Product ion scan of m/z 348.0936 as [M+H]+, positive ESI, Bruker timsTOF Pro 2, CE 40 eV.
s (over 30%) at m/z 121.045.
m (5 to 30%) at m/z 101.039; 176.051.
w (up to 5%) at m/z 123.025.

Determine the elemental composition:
C15H14FN5O2S
Top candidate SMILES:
Cc1nnc(SCc2ncc(-c3cccc(F)c3)o2)n1CC(N)=O
